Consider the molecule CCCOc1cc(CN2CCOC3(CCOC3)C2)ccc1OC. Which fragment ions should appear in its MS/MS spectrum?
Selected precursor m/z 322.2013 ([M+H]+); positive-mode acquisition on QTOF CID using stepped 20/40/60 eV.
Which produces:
mz,intensity
94.0418,9
122.0368,15
137.0606,53
179.1076,100
Ion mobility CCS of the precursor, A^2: 182.9
